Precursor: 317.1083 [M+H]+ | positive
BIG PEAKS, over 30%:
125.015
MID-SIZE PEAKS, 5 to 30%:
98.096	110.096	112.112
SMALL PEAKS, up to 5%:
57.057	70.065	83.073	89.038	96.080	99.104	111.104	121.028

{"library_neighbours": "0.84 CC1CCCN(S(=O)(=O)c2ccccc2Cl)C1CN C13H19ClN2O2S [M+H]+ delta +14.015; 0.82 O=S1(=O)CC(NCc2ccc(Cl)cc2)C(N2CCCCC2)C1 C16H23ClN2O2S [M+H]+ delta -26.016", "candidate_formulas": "C20H13FN2O (-0.5 ppm), C14H21ClN2O2S (-0.6 ppm), C14H18ClF5 (-2.2 ppm), C22H17Cl (-2.7 ppm), C9H15F3N4O5 (+5.0 ppm); 32 CHNOPSFCl formulas within 5 ppm", "formula": "C14H21ClN2O2S", "fragments": "125.015 C7H6Cl+, 112.112 C7H14N+, 110.096 C7H12N+, 98.096 C6H12N+, 96.080 C6H10N+", "smiles": "CN1CCC(CNS(=O)(=O)Cc2ccccc2Cl)CC1", "instrument": "Orbitrap ID-X", "collision_energy": "60% (normalized)"}
